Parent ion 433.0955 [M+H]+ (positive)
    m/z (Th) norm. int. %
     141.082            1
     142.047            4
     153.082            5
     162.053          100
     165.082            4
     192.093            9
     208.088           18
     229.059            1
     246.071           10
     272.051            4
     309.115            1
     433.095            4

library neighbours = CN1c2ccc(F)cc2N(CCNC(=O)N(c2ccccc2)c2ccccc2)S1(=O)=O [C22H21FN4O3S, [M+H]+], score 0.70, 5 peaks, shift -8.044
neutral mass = 432.0879
formula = C17H16F4N4O3S
fragments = 208.088 C10H11FN3O+; 192.093 C10H11FN3+; 162.053 C7H7F3N+
smiles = CN1c2ccc(F)cc2N(CCNC(=O)Nc2ccccc2C(F)(F)F)S1(=O)=O
instrument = Orbitrap ID-X
collision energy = NCE 15
